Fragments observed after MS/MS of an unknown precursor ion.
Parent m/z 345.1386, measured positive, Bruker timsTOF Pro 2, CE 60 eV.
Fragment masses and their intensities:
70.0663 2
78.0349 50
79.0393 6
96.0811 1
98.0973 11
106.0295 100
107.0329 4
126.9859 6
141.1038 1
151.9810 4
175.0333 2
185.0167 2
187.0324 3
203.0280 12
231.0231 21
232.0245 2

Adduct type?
[M+H]+
Suggest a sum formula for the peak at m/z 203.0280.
C10H7N2OS+
What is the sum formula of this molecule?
C17H20N4O2S
Index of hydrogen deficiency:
10
functional_groups:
amide, tertiary amine, pyridine, piperidine, thiophene
Structural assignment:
CN1CCC(NC(=O)c2sccc2NC(=O)c2ccncc2)CC1
